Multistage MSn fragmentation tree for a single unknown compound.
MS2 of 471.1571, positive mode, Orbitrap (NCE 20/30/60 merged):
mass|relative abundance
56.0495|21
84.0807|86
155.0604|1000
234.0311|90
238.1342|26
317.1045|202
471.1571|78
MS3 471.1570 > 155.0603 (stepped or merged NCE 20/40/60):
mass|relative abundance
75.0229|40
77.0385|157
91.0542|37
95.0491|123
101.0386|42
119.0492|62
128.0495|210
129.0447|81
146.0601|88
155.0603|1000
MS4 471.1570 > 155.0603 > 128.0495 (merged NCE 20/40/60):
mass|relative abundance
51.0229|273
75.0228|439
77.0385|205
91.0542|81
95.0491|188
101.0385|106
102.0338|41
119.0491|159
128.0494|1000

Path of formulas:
C23H22F3N6S+ -(C13H15F3N4S)-> C10H7N2+ -(CHN)-> C9H6N+
Question: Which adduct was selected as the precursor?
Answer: [M+H]+
Question: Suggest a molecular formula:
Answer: C23H21F3N6S
Question: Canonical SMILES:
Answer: N#Cc1cc2cc(CN3CCC(Nc4ncnc5sc(CC(F)(F)F)cc45)CC3)ccc2[nH]1
